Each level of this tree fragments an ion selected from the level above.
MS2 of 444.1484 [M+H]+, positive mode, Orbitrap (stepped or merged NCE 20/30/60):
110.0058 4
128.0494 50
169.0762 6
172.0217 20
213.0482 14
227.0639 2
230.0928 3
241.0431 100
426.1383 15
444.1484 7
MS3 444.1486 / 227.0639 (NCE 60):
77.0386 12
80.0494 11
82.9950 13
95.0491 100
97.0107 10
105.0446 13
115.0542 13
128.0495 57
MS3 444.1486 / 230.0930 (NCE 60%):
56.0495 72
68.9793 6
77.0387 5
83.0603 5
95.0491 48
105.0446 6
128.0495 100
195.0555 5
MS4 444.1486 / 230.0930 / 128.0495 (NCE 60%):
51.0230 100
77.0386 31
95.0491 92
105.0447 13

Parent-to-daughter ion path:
C24H22N5O2S+, minus C12H10N2S gives C12H12N3O2+
{"formula": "C24H21N5O2S", "smiles": "N(C(=O)c1cc2c(C)nn(-c3ccccc3)c2s1)c1c(C)n(C)n(-c2ccccc2)c1=O"}
